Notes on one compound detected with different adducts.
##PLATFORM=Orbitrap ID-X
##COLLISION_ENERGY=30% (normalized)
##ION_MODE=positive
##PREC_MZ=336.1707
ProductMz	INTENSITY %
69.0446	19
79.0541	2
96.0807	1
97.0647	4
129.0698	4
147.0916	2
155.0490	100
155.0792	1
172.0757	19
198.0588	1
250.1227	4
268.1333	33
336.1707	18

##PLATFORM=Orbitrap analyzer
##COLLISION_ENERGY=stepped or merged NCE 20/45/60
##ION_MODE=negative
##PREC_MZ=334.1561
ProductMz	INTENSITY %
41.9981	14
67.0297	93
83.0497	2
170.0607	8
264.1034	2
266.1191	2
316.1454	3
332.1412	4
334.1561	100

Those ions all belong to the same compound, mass 335.1634 from 336.1707 as [M+H]+, 335.1634 from 334.1561 as [M-H]-.
- Top-ranked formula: C20H21N3O2
- Major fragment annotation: from the [M+H]+ precursor, 268.1333 C17H18NO2+, 172.0757 C11H10NO+, 155.0490 C11H7O+, 97.0647 C6H9O+, 69.0446 C3H5N2+
- Structure, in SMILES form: c1cc(C(=O)NC2CC(Cn3ccnc3)CC2O)cc2ccccc12
